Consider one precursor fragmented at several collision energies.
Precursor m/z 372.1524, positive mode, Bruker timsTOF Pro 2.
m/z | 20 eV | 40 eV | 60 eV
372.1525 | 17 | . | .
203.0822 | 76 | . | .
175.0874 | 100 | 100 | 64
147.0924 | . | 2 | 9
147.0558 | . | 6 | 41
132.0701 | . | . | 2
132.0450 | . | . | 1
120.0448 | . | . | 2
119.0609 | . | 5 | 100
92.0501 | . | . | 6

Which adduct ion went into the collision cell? [M+H]+. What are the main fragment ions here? 203.0822 C11H11N2O2+; 147.0558 C8H7N2O+; 119.0609 C7H7N2+. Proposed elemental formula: C20H19F2N3O2. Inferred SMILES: CCn1c(=O)n(CC(=O)N2CCc3c(F)ccc(F)c3C2)c2ccccc21.
